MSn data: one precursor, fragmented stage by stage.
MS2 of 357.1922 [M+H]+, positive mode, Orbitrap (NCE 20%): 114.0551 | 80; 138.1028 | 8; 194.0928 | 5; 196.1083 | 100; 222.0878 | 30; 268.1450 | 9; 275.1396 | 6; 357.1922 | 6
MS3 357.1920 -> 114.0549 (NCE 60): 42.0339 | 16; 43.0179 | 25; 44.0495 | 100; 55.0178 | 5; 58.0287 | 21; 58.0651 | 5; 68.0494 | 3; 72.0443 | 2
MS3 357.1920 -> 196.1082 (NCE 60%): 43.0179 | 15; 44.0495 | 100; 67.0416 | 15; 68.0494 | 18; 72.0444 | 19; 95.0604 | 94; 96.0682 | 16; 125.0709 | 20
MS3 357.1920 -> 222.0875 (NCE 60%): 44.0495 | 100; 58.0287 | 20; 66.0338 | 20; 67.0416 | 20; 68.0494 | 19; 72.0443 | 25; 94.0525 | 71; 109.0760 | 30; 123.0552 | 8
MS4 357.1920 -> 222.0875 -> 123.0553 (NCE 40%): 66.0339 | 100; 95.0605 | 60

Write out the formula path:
C19H25N4O3+ -(C14H17N3O)-> C5H8NO2+
C19H25N4O3+ -(C10H11NO)-> C9H14N3O2+
C19H25N4O3+ -(C9H13N)-> C10H12N3O3+ -(C4H5NO2)-> C6H7N2O+
Formula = C19H24N4O3
Smiles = n1(C)cc(C2C(C(=O)Nc3ccc(C)c(CC)c3)OCC(=O)N2C)cn1
